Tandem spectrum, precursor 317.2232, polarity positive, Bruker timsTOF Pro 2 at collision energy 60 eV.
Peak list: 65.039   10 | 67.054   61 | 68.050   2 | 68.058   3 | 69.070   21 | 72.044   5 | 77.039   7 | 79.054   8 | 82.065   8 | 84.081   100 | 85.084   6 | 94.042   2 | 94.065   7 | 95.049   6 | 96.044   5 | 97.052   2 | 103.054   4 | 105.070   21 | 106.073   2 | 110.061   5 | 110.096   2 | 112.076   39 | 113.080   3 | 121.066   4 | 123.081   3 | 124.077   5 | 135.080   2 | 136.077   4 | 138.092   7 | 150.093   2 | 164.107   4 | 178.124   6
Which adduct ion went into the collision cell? [M+H]+
Molecular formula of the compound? C19H28N2O2
Best-matching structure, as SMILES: Cc1cccc(C)c1OC1CCN(C(=O)C2CCC(N)C2)CC1
What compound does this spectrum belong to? 3-[4-(2,6-dimethylphenoxy)piperidine-1-carbonyl]cyclopentan-1-amine
